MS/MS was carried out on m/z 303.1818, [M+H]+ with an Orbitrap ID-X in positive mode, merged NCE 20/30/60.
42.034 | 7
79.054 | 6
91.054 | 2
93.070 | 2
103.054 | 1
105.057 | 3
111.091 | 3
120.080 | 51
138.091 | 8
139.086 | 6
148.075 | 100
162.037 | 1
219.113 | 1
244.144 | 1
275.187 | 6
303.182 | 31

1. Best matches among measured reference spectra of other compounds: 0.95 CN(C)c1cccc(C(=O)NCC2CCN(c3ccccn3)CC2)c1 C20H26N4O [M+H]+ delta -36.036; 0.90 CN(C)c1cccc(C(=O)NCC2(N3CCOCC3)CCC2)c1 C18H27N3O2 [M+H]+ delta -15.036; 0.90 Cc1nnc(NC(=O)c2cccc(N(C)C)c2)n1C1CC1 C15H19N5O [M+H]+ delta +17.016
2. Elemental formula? C16H22N4O2
3. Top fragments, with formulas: 148.075 C9H10NO+, 120.080 C8H10N+, 42.034 C2H4N+
4. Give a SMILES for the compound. CN(C)c1cccc(C(=O)N2CC(N3CCNC(=O)C3)C2)c1
